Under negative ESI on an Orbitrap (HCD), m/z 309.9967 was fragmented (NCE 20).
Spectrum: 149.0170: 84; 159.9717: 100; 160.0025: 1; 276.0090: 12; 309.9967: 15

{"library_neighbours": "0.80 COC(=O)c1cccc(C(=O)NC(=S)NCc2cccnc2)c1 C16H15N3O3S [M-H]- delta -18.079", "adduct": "[M-H]-", "candidate_formulas": "C7H12ClF2NO6S (-0.7 ppm), C13H11Cl2N3S (-3.5 ppm), C9H11FNO6PS (+3.5 ppm), C10H14ClNO4S2 (-4.2 ppm); 36 CHNOPSFCl formulas within 5 ppm", "formula": "C13H11Cl2N3S", "precursor_ion": "C13H10Cl2N3S-", "fragments": "276.0090 C13H8Cl2N3-, 159.9717 C6H4Cl2N-", "neutral_losses": "H2S (hydrogen sulfide) to 276.0090", "groups": "aniline nitrogen; thiol; benzene ring; pyridine; aryl chloride", "smiles": "SC(=NCc1cccnc1)Nc1ccc(Cl)c(Cl)c1"}
